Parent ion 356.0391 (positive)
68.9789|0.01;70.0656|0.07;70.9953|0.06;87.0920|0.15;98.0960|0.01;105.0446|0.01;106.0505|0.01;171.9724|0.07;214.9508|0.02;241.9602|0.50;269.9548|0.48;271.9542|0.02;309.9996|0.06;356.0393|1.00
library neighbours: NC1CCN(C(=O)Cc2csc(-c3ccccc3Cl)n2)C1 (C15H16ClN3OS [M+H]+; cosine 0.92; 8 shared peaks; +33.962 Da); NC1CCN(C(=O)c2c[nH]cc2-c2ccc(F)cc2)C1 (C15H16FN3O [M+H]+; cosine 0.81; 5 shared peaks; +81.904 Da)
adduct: [M+H]+
formula: C15H15Cl2N3OS
fragments: 269.9548 C11H6Cl2NOS+; 241.9602 C10H6Cl2NS+; 87.0920 C4H11N2+
groups: amide; primary amine; benzene ring; pyrrolidine; thiazole; aryl chloride
smiles: NC1CCN(C(=O)Cc2csc(-c3ccc(Cl)cc3Cl)n2)C1
instrument: Bruker timsTOF Pro 2
collision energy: 20/40/60 eV combined
ccs: 180.8
